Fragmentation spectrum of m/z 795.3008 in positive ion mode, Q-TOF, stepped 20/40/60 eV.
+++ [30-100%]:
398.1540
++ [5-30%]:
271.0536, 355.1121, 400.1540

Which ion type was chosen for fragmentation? [2M+H]+. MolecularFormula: C21H23N3O3S. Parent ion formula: C42H47N6O6S2+. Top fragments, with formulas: 271.0536 C14H11N2O2S+. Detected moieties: amide; tertiary amine; benzene ring; piperazine; furan; thiazole. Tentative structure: O=C(c1csc(-c2cc3ccccc3o2)n1)N1CCN(CC2CCCO2)CC1.
